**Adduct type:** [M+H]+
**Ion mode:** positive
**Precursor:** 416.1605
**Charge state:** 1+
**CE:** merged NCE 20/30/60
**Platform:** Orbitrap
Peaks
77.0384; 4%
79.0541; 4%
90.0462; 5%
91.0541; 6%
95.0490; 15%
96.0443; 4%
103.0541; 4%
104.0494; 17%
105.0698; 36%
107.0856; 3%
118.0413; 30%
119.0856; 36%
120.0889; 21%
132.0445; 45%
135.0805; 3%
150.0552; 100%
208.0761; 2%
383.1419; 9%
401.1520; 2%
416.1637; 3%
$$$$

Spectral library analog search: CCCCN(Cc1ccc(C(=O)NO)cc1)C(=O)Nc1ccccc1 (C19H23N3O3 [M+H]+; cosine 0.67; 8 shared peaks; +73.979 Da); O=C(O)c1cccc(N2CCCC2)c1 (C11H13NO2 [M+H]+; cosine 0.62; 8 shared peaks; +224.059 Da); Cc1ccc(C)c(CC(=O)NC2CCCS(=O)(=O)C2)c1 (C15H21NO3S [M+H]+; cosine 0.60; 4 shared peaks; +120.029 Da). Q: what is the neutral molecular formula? C24H21N3O4. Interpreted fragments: 150.0552 C8H8NO2+; 132.0445 C8H6NO+; 118.0413 C8H6O+; 105.0698 C8H9+; 104.0494 C7H6N+. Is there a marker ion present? 91.0541 = benzyl/tropylium, 77.0384 = phenyl. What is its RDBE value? 16. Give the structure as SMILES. O=C(NO)c1ccc(Cn2c(=O)n(CCc3ccccc3)c(=O)c3ccccc32)cc1.
